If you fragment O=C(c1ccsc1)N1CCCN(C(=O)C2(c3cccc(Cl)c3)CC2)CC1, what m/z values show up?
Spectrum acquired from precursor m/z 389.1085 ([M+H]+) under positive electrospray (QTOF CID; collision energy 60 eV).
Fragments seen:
small peaks (below 5%): 82.9955 [C4H3S+],149.0157 [C9H6Cl+]
mid-size peaks (5-30%): 110.9902 [C5H3OS+],151.0313 [C9H8Cl+]
big peaks (above 30% of base peak): 115.0545 [C9H7+],116.0624 [C9H8+]
